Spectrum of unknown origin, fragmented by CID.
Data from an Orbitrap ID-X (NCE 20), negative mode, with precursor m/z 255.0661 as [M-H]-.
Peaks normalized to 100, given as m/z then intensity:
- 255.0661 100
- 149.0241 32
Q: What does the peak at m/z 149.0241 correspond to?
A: C8H5O3-
Q: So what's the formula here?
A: C15H12O4
Q: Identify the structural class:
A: Phenylpropanoids and polyketides > Isoflavonoids > Isoflavans
Q: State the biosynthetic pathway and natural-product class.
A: Shikimates and Phenylpropanoids / Isoflavonoids / Isoflavanones
Q: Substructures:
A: ketone, phenol, benzene ring
Q: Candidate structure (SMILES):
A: O=C1c2ccc(O)cc2OCC1c1ccc(O)cc1
Q: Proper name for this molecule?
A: s-dihydrodaidzein
